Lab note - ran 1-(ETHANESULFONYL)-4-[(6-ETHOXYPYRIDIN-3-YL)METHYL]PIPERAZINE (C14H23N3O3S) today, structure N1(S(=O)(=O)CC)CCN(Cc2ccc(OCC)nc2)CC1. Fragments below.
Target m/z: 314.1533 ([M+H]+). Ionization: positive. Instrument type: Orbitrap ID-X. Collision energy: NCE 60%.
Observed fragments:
peak_mz = 53.0383,80.0491,108.0439,136.0753
abundance = 5,10,100,9
